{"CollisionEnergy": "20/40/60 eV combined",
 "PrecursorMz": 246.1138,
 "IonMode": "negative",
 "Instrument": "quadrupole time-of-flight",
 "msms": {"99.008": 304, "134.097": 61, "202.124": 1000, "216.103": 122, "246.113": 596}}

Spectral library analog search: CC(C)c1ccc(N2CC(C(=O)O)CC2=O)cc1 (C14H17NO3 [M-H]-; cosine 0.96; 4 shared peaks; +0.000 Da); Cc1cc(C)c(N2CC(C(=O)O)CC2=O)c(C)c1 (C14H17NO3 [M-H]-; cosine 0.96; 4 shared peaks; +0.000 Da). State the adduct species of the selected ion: [M-H]-. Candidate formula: C14H17NO3. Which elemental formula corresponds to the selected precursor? C14H16NO3-. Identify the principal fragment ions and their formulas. 216.103 C13H14NO2-; 202.124 C13H16NO-; 134.097 C9H12N-; 99.008 C4H3O3-. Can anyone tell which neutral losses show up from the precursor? CH2O (formaldehyde) to 216.103; CO2 (carbon dioxide) to 202.124. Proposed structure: CCCc1ccc(N2CC(C(=O)O)CC2=O)cc1.
